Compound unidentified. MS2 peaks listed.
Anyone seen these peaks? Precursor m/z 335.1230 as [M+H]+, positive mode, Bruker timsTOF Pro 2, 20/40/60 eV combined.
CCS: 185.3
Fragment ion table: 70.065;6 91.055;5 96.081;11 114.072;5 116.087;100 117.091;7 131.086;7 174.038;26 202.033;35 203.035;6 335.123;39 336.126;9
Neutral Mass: 334.1151
Fragments: 174.038 C10H8NS+, 116.087 C6H11FN+, 96.081 C6H10N+
Formula: C17H19FN2O2S
Rdbe: 9
Groups: ester, tertiary amine, benzene ring, pyrrolidine, thiazole
Smiles: Cc1nc(-c2cccc(C(=O)OC3CCN(CCF)C3)c2)cs1
